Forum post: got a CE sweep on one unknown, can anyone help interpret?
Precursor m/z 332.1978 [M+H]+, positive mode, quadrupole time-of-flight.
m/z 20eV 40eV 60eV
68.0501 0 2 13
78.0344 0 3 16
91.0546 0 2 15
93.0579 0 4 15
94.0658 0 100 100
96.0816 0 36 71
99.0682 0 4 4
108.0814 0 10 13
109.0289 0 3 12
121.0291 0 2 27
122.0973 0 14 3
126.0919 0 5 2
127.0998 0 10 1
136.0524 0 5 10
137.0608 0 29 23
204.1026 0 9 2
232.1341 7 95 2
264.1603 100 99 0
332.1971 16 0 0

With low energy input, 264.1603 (C15H22NO3+) is the prominent product ion; with high energy input, 94.0658 (C6H8N+) is.
1. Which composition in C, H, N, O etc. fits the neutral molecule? C18H25N3O3
2. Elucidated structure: c1cccc(OCCN2CC(OC)CC2c2ncc[nH]2)c1OCC
